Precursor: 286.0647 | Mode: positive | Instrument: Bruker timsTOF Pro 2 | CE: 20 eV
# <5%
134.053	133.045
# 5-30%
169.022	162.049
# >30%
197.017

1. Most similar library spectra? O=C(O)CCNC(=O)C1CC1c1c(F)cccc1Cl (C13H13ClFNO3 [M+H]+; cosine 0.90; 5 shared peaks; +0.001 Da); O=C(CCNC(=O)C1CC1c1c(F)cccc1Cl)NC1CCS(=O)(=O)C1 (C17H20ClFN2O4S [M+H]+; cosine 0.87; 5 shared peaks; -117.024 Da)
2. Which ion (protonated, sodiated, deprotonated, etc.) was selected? [M+H]+
3. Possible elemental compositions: C14H8F5N (-0.9 ppm), C22H7N (-1.5 ppm), C13H13ClFNO3 (+2.2 ppm), C12H13FNO4P (+2.8 ppm), C13H16ClNO2S (-5.6 ppm); 42 CHNOPSFCl formulas within 10 ppm
4. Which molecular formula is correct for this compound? C13H13ClFNO3
5. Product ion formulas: 197.017 C10H7ClFO+, 169.022 C9H7ClF+, 134.053 C9H7F+
6. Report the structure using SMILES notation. CN(CC(=O)O)C(=O)C1CC1c1c(F)cccc1Cl
